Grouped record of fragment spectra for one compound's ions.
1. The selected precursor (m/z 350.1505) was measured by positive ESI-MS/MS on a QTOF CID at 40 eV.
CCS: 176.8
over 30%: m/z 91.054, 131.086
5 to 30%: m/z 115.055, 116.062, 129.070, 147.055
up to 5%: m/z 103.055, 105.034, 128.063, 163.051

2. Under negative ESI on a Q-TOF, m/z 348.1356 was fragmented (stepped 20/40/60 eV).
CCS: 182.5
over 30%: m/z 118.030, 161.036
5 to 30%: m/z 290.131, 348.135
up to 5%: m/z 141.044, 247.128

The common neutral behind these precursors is 349.1432 from 350.1505 as [M+H]+, 349.1429 from 348.1356 as [M-H]-.
{"formula": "C20H19N3O3", "fragments": "from the [M-H]- precursor, 290.131 C18H16N3O-; 161.036 C8H5N2O2-; 118.030 C7H4NO-", "smiles": "O=C(COc1cccc(-c2nnco2)c1)NC(c1ccccc1)C1CC1"}
